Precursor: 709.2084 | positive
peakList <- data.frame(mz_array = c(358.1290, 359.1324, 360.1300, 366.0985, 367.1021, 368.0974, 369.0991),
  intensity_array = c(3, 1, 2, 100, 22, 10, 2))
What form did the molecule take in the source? [2M+Na]+
Neutral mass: 343.1090
Top-ranked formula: C15H21NO6S
Which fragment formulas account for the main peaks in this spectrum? 366.0985 C15H21NNaO6S+
Which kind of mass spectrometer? Bruker timsTOF Pro 2
Energy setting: stepped 20/40/60 eV
CCS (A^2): 258.6
